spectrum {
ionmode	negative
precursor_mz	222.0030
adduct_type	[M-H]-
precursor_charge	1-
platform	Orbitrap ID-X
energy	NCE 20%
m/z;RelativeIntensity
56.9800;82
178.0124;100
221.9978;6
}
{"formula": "C10H6FNO2S", "precursor_ion": "C10H5FNO2S-", "neutral_losses": "CO2 (carbon dioxide) to 178.0124", "smiles": "O=C(O)c1cnc(-c2ccccc2F)s1"}
